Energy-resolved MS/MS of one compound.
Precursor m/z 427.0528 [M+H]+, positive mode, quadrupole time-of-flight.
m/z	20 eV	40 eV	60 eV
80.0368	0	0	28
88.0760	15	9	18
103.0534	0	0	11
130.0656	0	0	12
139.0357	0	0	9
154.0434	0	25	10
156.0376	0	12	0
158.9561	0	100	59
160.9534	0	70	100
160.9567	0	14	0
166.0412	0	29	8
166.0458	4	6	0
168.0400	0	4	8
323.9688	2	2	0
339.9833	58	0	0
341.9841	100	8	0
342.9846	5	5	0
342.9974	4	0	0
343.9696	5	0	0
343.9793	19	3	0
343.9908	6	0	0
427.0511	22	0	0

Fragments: 339.9833 C13H12BrClN3O+, 166.0412 C9H9ClN+, 158.9561 C4H4BrN2+, 154.0434 C8H9ClN+, 130.0656 C9H8N+, 103.0534 C8H7+, 88.0760 C4H10NO+, 80.0368 C4H4N2+
Formula: C17H20BrClN4O2
Smiles: O=C(Cn1cc(Br)cn1)NCC(c1ccc(Cl)cc1)N1CCOCC1
